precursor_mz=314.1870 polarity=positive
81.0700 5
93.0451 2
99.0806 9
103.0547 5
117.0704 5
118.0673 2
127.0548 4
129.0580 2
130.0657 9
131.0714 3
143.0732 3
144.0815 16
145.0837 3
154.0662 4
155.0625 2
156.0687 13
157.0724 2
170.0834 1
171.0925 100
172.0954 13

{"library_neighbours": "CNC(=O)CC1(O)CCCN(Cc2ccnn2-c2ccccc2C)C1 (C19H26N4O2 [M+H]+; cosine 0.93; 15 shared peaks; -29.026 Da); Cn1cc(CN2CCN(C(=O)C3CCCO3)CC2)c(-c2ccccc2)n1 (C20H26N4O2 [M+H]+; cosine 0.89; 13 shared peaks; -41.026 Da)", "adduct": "[M+H]+", "formula": "C18H23N3O2", "precursor_ion": "C18H24N3O2+", "fragments": "171.0925 C11H11N2+, 156.0687 C10H8N2+, 144.0815 C10H10N+", "groups": "amide, benzene ring, pyrazole", "smiles": "CC(NC(=O)C1(C)CCOCC1)c1cccc(-n2cccn2)c1", "instrument": "Bruker timsTOF Pro 2", "collision_energy": "40 eV", "ccs": "169.8"}
